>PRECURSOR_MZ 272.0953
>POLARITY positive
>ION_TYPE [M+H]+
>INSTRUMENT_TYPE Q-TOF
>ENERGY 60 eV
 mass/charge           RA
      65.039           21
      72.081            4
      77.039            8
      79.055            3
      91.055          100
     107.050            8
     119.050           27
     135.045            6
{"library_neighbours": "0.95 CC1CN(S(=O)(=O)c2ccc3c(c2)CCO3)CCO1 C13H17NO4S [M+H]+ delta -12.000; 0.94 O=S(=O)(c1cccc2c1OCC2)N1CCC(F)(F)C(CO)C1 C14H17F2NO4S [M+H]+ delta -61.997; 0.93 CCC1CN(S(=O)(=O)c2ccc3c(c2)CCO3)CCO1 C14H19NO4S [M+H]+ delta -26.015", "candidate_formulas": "C12H17NO4S (+0.7 ppm), C15H14ClN3 (+1.5 ppm), C14H19Cl2N (-5.3 ppm), C16H9N5 (+8.2 ppm), C10H14FN5OS (-8.4 ppm); 25 CHNOPSFCl formulas within 10 ppm", "formula": "C12H17NO4S", "diagnostic_ions": "91.055 = benzyl/tropylium, 77.039 = phenyl", "smiles": "c1(S(=O)(=O)N(CC)CCO)ccc2c(c1)CCO2"}
